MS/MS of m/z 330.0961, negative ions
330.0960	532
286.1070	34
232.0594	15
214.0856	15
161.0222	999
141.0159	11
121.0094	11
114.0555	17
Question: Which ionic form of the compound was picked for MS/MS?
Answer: [M-H]-
Question: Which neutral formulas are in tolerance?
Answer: C15H16F3NO4 (+0.7 ppm), C9H18FN3O9 (+2.0 ppm), C12H17N3O8 (+5.5 ppm), C14H14FN7S (+5.5 ppm), C13H16ClF2N5O (+6.7 ppm); 61 CHNOPSFCl formulas within 10 ppm
Question: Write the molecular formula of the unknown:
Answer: C15H16F3NO4
Question: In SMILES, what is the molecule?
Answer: CC(Oc1ccccc1C(F)(F)F)C(=O)N1CCC(C(=O)O)C1
Question: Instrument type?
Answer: Bruker timsTOF Pro 2
Question: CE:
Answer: stepped 20/40/60 eV
Question: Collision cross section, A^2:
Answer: 170.9
